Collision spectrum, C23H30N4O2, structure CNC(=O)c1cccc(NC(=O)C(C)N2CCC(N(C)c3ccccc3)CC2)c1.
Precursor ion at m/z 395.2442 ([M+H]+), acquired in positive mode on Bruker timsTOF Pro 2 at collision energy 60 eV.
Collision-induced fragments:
30-100%: 98.0971; 163.0871 | 5-30%: 106.0658; 110.0970; 120.0814; 132.0451; 134.0607; 177.1031 | 0-5%: 82.0658; 84.0813; 104.0499; 118.0653; 146.0611; 160.1122; 203.0823; 216.1144
CCS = 193.5
